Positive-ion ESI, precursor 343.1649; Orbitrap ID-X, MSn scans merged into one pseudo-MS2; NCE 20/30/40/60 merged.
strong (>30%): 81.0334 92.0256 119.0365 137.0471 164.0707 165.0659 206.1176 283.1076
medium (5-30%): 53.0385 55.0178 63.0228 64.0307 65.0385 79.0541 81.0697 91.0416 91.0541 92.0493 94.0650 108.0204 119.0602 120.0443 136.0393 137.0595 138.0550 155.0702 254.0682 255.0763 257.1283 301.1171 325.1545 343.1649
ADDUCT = [M+H]+
NEUTRAL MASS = 342.1580
FORMULA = C19H22N2O4
FRAGMENTS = 283.1076 C16H15N2O3+, 206.1176 C12H16NO2+, 165.0659 C8H9N2O2+, 164.0707 C9H10NO2+, 138.0550 C7H8NO2+, 137.0471 C7H7NO2+, 119.0365 C7H5NO+, 92.0256 C6H4O+
DIAGNOSTIC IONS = 91.0541 = benzyl/tropylium
GROUPS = carboxylic acid; aniline nitrogen; benzene ring
NAME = 2-((2E)-2-((3-ethoxy-4-propan-2-yloxyphenyl)methylidene)hydrazinyl)benzoic acid
SMILES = CCOc1cc(C=NNc2ccccc2C(=O)O)ccc1OC(C)C
